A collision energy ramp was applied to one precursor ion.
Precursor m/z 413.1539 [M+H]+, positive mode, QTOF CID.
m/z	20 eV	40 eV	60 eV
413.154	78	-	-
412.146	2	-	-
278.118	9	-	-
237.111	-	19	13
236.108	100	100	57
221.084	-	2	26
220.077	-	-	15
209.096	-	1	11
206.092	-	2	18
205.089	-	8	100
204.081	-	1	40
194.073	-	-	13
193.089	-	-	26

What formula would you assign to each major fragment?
236.108 C16H14NO+, 220.077 C15H10NO+, 204.081 C15H10N+
Determine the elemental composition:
C22H24N2O4S
Structure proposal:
COc1ccc(-c2[nH]c3ccccc3c2CCC(=O)NC2CCS(=O)(=O)C2)cc1
